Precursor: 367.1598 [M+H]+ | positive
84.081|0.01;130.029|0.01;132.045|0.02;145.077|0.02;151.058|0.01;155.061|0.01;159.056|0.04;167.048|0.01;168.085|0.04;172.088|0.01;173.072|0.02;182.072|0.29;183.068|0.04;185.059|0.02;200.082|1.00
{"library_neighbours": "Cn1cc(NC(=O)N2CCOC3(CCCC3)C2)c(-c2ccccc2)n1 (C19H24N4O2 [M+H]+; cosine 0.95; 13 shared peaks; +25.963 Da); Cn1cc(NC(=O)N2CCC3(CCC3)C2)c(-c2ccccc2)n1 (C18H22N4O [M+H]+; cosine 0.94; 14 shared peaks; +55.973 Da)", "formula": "C20H22N4OS", "fragments": "200.082 C11H10N3O+; 183.068 C10H7N4+; 182.072 C11H8N3+; 168.085 C9H14NS+", "groups": "urea, benzene ring, piperidine, thiophene, pyrazole", "smiles": "Cn1cc(NC(=O)N2CCC(c3ccsc3)CC2)c(-c2ccccc2)n1", "instrument": "Bruker timsTOF Pro 2", "collision_energy": "40 eV", "ccs": "198.7"}
